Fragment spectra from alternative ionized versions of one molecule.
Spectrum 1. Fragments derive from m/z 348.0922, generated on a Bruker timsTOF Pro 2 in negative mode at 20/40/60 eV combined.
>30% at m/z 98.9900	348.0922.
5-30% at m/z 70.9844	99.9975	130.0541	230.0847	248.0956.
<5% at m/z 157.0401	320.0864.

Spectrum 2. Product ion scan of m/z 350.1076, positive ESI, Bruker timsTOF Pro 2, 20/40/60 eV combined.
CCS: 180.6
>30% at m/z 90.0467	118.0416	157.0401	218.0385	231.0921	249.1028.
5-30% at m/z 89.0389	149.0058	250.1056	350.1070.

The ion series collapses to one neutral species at 349.0995 from 348.0922 as [M-H]-, 349.1003 from 350.1076 as [M+H]+.
formula	C18H15N5OS
fragments	from the [M+H]+ precursor, 249.1028 C16H13N2O+, 231.0921 C16H11N2+, 218.0385 C10H8N3OS+, 157.0401 C9H5N2O+, 90.0467 C7H6+
smiles	c1(C#N)ccc(C)c(NC(=O)c2ccc(CSc3nnc[nH]3)cc2)c1
